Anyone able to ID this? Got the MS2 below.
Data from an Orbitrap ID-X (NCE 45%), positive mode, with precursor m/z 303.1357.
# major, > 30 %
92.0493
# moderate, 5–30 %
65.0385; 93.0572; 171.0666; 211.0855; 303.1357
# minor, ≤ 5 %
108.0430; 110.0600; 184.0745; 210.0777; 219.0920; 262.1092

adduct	[M+H]+
fragments	211.0855 C11H9N5+; 93.0572 C6H7N+; 92.0493 C6H6N+
formula	C17H14N6
smiles	c1ccc(-c2cc(NCc3cccnc3)n3ncnc3n2)cc1
